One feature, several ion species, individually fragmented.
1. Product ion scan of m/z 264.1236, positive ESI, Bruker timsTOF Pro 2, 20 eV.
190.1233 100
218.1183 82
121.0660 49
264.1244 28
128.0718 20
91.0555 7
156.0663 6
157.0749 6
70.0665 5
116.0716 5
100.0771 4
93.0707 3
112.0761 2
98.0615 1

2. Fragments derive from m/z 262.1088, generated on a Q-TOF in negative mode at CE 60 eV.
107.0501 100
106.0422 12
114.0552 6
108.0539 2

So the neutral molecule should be 263.1163 from 264.1236 as [M+H]+, 263.1161 from 262.1088 as [M-H]-.
1. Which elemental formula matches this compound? C14H17NO4
2. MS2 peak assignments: from the [M+H]+ precursor, 218.1183 C13H16NO2+, 190.1233 C12H16NO+, 128.0718 C6H10NO2+, 121.0660 C8H9O+, 91.0555 C7H7+
3. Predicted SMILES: Cc1ccccc1OCC(=O)N1CCCC1C(=O)O
